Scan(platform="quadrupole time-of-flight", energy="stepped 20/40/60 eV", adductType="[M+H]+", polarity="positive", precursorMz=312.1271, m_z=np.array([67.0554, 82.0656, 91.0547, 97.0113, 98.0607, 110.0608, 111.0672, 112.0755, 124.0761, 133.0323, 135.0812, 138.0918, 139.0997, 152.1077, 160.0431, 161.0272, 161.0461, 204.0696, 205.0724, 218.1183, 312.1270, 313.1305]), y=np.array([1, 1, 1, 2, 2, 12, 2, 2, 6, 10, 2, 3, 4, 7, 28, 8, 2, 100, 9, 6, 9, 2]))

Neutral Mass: 311.1191
Candidate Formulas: C15H21NO4S (+2.2 ppm), C18H18ClN3 (+2.9 ppm), C17H23Cl2N (-3.0 ppm), C10H19ClF5N3 (+3.4 ppm); 34 CHNOPSFCl formulas within 10 ppm
Formula: C15H21NO4S
Rdbe: 6
Smiles: c1(OCCNC(=O)CC2CCS(=O)(=O)C2)ccc(C)cc1
